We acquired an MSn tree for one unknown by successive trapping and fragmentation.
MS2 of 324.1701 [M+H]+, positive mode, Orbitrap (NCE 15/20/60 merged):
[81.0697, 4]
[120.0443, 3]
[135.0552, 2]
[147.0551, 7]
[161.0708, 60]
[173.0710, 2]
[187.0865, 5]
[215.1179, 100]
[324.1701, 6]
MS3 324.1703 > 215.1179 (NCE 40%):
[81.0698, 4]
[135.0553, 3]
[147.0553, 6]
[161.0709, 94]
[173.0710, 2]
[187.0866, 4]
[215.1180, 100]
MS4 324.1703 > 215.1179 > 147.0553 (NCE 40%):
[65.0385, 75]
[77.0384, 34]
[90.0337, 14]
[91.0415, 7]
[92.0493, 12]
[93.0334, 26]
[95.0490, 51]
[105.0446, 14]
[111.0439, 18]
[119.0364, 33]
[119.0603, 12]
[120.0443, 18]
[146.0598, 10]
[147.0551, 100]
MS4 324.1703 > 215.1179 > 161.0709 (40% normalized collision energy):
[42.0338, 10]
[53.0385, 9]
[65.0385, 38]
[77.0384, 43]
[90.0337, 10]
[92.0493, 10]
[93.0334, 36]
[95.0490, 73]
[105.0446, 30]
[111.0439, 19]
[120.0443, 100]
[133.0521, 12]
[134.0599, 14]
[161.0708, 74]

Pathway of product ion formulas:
C19H22N3O2+ -(C6H7NO)-> C13H15N2O+ -(C5H8)-> C8H7N2O+
C19H22N3O2+ -(C6H7NO)-> C13H15N2O+ -(C4H6)-> C9H9N2O+
Which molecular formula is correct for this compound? C19H21N3O2. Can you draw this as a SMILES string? Cc1cc(OCC2CCCN(c3nc4ccccc4o3)C2)ccn1.
